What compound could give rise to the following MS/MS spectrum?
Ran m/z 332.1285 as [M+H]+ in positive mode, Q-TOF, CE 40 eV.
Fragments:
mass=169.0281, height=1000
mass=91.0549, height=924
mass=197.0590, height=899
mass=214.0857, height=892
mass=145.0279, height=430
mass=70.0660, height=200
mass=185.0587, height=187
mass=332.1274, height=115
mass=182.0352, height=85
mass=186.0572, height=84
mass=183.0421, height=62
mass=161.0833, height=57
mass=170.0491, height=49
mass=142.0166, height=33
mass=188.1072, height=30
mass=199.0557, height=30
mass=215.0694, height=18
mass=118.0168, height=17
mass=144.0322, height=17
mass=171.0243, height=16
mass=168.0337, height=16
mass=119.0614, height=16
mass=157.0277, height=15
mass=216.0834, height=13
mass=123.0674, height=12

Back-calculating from [M+H]+, 332.1285 - 1.0073 yields a neutral mass of 331.1212 Da.
Taking C16H18ClN5O from the 61 candidates at 10 ppm (+3.7 ppm error, RDBE 10).
Fragment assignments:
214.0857 C8H13ClN5+, loss of C8H6O
197.0590 C8H10ClN4+, loss of C8H9NO
169.0281 C6H6ClN4+, loss of C10H13NO
145.0279 C4H6ClN4+, loss of C12H13NO
91.0549 C7H7+, loss of C9H12ClN5O; benzyl/tropylium
Fragment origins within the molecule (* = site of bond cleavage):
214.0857 *N1CCC(Nc2ncnc(N)c2Cl)C1
145.0279 *Nc1ncnc(N)c1Cl
91.0549 *Cc1ccccc1
Matched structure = 1-{3-[(6-amino-5-chloropyrimidin-4-yl)amino]pyrrolidin-1-yl}-2-phenylethan-1-one, C16H18ClN5O, Nc1ncnc(NC2CCN(C(=O)Cc3ccccc3)C2)c1Cl
Why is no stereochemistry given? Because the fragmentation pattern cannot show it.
